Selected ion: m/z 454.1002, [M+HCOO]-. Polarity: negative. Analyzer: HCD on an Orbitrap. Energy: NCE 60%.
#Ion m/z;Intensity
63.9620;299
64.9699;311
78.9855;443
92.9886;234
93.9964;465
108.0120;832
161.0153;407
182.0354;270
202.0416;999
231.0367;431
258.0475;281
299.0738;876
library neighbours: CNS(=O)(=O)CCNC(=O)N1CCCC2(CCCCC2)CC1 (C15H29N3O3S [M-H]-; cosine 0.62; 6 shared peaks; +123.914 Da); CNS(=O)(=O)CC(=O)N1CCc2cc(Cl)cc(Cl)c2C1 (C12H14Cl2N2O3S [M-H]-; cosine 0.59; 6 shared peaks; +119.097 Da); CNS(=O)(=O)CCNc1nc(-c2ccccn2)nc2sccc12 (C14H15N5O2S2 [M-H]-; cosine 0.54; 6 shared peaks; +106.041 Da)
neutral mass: 409.1020
formula: C17H17F2N5O3S
precursor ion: C18H18F2N5O5S-
name: Verubecestat
smiles: O=C(Nc1ccc(F)c(C2(C)CS(=O)(=O)N(C)C(N)=N2)c1)c1ccc(F)cn1
